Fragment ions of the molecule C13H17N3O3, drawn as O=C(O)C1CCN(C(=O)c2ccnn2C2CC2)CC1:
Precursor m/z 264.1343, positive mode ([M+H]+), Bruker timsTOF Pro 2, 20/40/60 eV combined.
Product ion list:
```text
mass=77.0387;height=32 = C6H5+
mass=78.0339;height=25 = C5H4N+
mass=80.0496;height=168 = C5H6N+
mass=82.0651;height=110 = C5H8N+
mass=84.0810;height=70 = C5H10N+
mass=92.0376;height=25 = C5H4N2+
mass=92.0497;height=54 = C6H6N+
mass=95.0244;height=509 = C4H3N2O+
mass=107.0611;height=112 = C6H7N2+
mass=112.0761;height=93 = C6H10NO+
mass=128.0712;height=122 = C6H10NO2+
mass=130.0865;height=100 = C6H12NO2+
mass=135.0559;height=388 = C7H7N2O+
mass=152.1078;height=34
mass=156.0662;height=35 = C7H10NO3+
mass=170.1176;height=115
mass=178.0985;height=42 = C9H12N3O+
mass=206.0931;height=32 = C10H12N3O2+
mass=222.0879;height=31 = C10H12N3O3+
mass=264.1351;height=1000 = C13H18N3O3+
```
Ion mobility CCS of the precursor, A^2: 161.0
